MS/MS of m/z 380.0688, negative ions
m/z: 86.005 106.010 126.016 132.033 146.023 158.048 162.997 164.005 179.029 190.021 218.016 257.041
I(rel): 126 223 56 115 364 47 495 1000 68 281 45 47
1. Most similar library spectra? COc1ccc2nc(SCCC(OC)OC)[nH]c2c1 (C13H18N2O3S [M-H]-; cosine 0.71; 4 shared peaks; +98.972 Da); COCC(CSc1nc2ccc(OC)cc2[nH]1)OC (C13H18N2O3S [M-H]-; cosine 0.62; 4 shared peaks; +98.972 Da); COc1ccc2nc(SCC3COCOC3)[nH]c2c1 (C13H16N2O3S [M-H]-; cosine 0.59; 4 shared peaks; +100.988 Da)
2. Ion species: [M-H]-
3. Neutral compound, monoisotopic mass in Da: 381.0759
4. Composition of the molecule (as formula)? C17H14F3N3O2S
5. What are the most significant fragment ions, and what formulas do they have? 164.005 C7H4N2OS-; 162.997 C7H3N2OS-; 146.023 C6H3F3N-
6. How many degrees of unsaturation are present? 11
7. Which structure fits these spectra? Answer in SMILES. COc1ccc2nc(SC(C)C(=O)Nc3ccc(F)c(F)c3F)[nH]c2c1
8. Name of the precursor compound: 2-[(6-methoxy-1H-1,3-benzodiazol-2-yl)sulfanyl]-N-(2,3,4-trifluorophenyl)propanamide
9. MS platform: Bruker timsTOF Pro 2
10. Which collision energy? 60 eV
11. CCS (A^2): 183.6
